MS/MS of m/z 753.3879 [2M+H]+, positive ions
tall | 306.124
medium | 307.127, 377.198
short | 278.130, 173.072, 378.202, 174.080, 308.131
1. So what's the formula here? C22H24N4O2
2. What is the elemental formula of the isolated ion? C44H49N8O4+
3. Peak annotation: 377.198 C22H25N4O2+; 306.124 C18H16N3O2+; 278.130 C17H16N3O+
4. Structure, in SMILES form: Cc1c(NCc2cc(=O)n3cccc(C)c3n2)cccc1C(=O)N1CCCC1
5. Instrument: Bruker timsTOF Pro 2
6. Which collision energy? 60 eV
7. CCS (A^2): 274.1
